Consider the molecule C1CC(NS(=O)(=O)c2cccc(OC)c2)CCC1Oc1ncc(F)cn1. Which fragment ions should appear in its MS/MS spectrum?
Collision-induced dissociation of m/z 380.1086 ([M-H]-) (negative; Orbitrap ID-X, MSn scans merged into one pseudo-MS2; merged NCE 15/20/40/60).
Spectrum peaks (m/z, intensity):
strong (>30%): 41.998 113.016
medium (5-30%): 58.994 65.014 86.005 93.009
weak (<5%): 60.025 65.999
